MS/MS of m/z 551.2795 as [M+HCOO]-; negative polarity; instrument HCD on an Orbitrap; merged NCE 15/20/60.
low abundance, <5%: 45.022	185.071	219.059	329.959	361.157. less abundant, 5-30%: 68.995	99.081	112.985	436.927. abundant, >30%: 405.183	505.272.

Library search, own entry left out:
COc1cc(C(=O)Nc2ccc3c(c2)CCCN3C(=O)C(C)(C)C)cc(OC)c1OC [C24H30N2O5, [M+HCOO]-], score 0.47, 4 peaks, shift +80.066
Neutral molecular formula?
C27H42N2O5S
Class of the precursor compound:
Macrolides and analogues / Epothilones and analogues
Which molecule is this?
Ixabepilone
SMILES:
C(=C(C)C1CC2OC2(C)CCCC(C)C(O)C(C)C(=O)C(C)(C)C(O)CC(=O)N1)c1csc(C)n1
